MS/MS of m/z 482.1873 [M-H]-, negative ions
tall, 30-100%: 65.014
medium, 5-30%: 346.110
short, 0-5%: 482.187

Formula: C24H29N5O4S
Precursor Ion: C24H28N5O4S-
Groups: amide; aniline nitrogen; sulfonamide; benzene ring; piperazine; pyrazole
Smiles: CCOc1ccc(NS(=O)(=O)c2cc(C(=O)N3CCN(c4cccc(C)c4)C(C)C3)n[nH]2)cc1
Instrument: Orbitrap ID-X
Collision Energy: NCE 45
